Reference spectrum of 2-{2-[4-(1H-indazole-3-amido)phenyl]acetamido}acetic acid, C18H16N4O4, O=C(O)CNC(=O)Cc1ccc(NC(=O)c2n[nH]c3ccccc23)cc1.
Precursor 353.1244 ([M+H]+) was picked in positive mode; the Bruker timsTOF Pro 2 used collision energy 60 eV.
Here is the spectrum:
strong (>30%): 145.0402 [C8H5N2O+]
medium (5-30%): 89.0392 [C7H5+] 90.0347 [C6H4N+] 106.0657 [C7H8N+] 117.0453 [C7H5N2+]
